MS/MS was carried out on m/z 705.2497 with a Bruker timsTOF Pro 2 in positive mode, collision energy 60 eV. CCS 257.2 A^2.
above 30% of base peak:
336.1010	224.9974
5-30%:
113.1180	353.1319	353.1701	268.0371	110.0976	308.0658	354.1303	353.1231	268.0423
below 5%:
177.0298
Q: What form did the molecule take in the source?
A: [2M+H]+
Q: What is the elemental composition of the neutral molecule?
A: C15H20N4O4S
Q: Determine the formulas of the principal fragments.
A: 336.1010 C15H18N3O4S+; 113.1180 C7H15N+; 110.0976 C7H12N+
Q: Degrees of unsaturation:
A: 8
Q: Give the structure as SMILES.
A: CC1CCCN(S(=O)(=O)c2ccc3[nH]c(=O)[nH]c(=O)c3c2)C1CN
Q: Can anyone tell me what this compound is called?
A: 6-{[2-(aminomethyl)-3-methylpiperidin-1-yl]sulfonyl}-1,2,3,4-tetrahydroquinazoline-2,4-dione
